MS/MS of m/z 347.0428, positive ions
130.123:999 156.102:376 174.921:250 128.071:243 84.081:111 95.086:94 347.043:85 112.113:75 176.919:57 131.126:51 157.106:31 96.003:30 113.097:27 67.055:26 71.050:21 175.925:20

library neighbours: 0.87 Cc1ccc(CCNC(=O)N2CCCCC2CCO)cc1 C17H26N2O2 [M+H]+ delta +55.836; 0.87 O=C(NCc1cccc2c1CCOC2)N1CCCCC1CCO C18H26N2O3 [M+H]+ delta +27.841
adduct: [M+H]+
formula: C13H19BrN2O2S
diagnostic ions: 84.081 = tetrahydropyridinium (piperidine type)
rdbe: 5
smiles: OCCC1CCCCN1C(=O)NCc1sccc1Br
instrument: Bruker timsTOF Pro 2
collision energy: 20/40/60 eV combined
ccs: 242.7
